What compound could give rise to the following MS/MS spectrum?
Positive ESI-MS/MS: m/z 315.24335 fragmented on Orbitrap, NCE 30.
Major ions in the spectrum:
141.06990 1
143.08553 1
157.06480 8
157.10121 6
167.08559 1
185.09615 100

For [M+H]+ the neutral molecule weighs 315.24335 - 1.0073 = 314.2361.
At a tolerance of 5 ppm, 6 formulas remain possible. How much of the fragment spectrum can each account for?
C20H30N2O +0.8 ppm, 99%
C10H28F2N8O +2.1 ppm, 99%
C18H35O2P -4.4 ppm, 0%
Equal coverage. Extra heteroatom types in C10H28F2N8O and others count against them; C20H30N2O stands (+0.8 ppm, RDBE 7).
Breaking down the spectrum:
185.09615 C13H13O+, loss of C7H18N2
157.10121 C12H13+, loss of C8H18N2O
157.06480 C11H9O+, loss of C9H22N2
Assigned: N-[3-(diethylamino)propyl]-N-[(2-ethoxy-1-naphthyl)methyl]amine / C20H30N2O / CCOc1ccc2ccccc2c1CNCCCN(CC)CC
